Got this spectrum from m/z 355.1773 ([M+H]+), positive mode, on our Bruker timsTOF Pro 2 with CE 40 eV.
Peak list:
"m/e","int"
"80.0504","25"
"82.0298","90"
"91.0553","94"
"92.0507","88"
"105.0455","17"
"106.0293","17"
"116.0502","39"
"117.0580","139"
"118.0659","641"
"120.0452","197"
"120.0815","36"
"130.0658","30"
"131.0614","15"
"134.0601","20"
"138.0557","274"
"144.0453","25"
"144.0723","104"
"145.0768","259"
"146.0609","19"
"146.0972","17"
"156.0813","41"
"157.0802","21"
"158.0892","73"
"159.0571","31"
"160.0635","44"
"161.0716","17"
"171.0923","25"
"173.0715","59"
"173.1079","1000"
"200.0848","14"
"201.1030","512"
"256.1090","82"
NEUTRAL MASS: 354.1692
PRECURSOR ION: C19H23N4O3+
FRAGMENTS: 201.1030 C12H13N2O+, 173.1079 C11H13N2+, 118.0659 C8H8N+
FORMULA: C19H22N4O3
RDBE: 11
GROUPS: amide, lactam, pyridine
SMILES: CCc1onc(C)c1C(=O)NC1CC(=O)N(C2CC2)C1c1cccnc1
